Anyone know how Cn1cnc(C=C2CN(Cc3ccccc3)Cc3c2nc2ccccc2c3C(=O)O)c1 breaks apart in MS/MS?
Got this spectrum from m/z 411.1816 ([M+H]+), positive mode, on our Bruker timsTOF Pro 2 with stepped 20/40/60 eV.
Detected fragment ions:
(411.182, 100.0) C25H23N4O2+ / (91.055, 48.6) C7H7+ / (185.108, 18.5) C12H13N2+ / (260.119, 15.6) C17H14N3+ / (181.077, 13.7) C12H9N2+ / (319.120, 12.3) C18H15N4O2+ / (225.066, 12.0) C13H9N2O2+ / (95.061, 11.2) / (276.136, 11.2) / (275.129, 10.5) C17H15N4+ / (262.133, 9.0) C17H16N3+ / (329.129, 8.3) C21H17N2O2+.
Ion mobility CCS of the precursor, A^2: 202.6
